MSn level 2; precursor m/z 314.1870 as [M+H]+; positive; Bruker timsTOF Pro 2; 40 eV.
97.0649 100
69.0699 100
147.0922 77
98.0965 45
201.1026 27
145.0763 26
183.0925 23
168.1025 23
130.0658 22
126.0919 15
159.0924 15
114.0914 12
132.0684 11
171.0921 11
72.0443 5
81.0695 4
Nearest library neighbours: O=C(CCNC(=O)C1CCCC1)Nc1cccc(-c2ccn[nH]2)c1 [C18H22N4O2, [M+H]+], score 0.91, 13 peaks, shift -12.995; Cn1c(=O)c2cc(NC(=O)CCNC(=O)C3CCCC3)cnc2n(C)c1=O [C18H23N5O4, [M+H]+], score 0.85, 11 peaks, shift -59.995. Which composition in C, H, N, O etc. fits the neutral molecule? C18H23N3O2. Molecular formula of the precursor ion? C18H24N3O2+. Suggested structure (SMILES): Cc1cc2cc(NC(=O)CCNC(=O)C3CCCC3)ccc2[nH]1.
